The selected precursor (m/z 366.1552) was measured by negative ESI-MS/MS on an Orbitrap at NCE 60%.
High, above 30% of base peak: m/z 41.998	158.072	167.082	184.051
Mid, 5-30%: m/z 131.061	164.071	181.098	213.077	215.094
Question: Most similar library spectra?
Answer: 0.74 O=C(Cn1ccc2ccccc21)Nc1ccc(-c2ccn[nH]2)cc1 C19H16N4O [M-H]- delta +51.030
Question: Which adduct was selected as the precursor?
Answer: [M-H]-
Question: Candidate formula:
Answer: C19H21N5O3
Question: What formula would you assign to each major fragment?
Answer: 184.051 C10H6N3O-, 167.082 C8H11N2O2-, 164.071 C9H10NO2-, 158.072 C9H8N3-, 41.998 CNO-
Question: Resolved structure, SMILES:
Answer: O=C(CN1C(=O)NC2(CCCCC2)C1=O)Nc1cccc(-c2cn[nH]c2)c1
